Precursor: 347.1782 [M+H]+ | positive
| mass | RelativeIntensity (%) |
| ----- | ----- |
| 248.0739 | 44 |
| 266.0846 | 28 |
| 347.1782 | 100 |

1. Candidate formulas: C18H28ClFO3 (-0.5 ppm), C19H26N2O2S (-1.7 ppm), C11H28ClFN6OS (-2.5 ppm); 29 CHNOPSFCl formulas within 5 ppm
2. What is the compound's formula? C19H26N2O2S
3. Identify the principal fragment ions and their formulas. 248.0739 C13H14NO2S+
4. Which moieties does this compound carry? amide, pyridine, thiophene
5. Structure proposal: Cc1sc2ccn(CC(C)C)c(=O)c2c1C(=O)N1CCCCCC1
6. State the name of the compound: 3-(AZEPANE-1-CARBONYL)-2-METHYL-5-(2-METHYLPROPYL)-4H,5H-THIENO[3,2-C]PYRIDIN-4-ONE
7. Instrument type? Orbitrap ID-X
8. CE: NCE 20
